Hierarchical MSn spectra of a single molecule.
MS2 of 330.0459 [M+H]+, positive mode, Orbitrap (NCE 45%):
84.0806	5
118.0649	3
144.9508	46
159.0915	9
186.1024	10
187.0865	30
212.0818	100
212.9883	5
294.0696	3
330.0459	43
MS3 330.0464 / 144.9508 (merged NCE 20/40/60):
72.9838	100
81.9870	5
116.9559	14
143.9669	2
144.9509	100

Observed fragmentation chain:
C16H13ClN3OS+, minus C11H11N3 gives C5H2ClOS+
1. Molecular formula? C16H12ClN3OS
2. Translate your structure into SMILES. Cc1ccc(-c2ncc(NC(=O)c3ccc(Cl)s3)cn2)cc1
